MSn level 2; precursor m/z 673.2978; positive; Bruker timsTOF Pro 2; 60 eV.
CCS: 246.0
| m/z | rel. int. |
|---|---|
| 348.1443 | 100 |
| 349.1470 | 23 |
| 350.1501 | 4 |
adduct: [2M+Na]+
neutral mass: 325.1539
formula: C17H19N5O2
rdbe: 11
